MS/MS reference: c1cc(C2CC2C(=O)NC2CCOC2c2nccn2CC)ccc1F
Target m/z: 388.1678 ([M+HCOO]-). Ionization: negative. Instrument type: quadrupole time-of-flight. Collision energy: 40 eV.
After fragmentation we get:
strong (>30%): 178.0673 [C10H9FNO-] 284.1218 [C16H15FN3O-] 342.1651 [C19H21FN3O2-]
medium (5-30%): 85.0300 [C4H5O2-] 97.0414 122.0712 [C6H8N3-] 135.0620 [C9H8F-] 161.0406 [C10H6FO-] 266.1124 267.1085 296.1188 312.1511 [C18H19FN3O-] 312.1597 314.1329 [C17H17FN3O2-] 343.1616
weak (<5%): 105.0459 [C6H5N2-]
